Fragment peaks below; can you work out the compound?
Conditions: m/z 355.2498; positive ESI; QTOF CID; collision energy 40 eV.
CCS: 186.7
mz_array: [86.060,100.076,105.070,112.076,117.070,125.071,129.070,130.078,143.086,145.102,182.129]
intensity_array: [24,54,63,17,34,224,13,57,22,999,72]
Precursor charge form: [M+H]+
Anyone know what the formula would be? C21H30N4O
Give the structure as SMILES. O1CCN(C)C(c2ccnn2C)C1CNC1CCCc2ccc(C)cc21
